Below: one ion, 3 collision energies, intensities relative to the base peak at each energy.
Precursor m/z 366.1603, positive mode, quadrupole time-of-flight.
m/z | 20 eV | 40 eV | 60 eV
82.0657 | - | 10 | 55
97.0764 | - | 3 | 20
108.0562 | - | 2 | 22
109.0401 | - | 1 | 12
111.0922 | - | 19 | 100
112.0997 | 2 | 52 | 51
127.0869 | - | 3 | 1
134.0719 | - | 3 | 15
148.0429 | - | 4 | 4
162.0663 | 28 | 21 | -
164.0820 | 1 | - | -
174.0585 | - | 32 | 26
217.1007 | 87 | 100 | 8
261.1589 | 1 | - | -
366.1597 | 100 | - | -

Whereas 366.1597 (C16H24N5O3S+) is the most intense fragment under gentle conditions, 111.0922 (C6H11N2+) prevails under harsh ones.
Precursor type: [M+H]+
What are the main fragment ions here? 217.1007 C9H17N2O2S+, 174.0585 C7H12NO2S+, 162.0663 C8H8N3O+, 134.0719 C7H8N3+, 112.0997 C6H12N2+, 111.0922 C6H11N2+, 109.0401 C5H5N2O+, 108.0562 C5H6N3+
What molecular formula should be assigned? C16H23N5O3S
Proposed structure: C1CN(Cc2cc(-c3cnn(C)c3)no2)CCN(S(=O)(=O)C2CC2)C1
